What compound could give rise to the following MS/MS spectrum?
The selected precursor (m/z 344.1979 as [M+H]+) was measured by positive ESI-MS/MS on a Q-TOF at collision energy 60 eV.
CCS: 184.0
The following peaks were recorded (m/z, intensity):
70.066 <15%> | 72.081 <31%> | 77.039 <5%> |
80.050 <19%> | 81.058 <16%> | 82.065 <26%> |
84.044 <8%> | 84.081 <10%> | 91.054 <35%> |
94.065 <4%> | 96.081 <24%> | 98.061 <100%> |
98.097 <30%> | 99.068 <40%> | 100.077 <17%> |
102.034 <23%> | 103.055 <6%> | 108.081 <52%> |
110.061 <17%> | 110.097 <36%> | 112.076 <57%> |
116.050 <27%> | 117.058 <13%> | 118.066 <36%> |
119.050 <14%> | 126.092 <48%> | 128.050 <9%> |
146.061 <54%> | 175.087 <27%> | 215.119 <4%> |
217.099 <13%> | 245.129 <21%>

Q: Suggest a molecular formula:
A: C19H25N3O3
Q: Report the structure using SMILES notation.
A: N#Cc1cccc(OCCN2CCCC(O)(C(=O)N3CCCC3)C2)c1
Q: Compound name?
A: 3-{2-[3-hydroxy-3-(pyrrolidine-1-carbonyl)piperidin-1-yl]ethoxy}benzonitrile
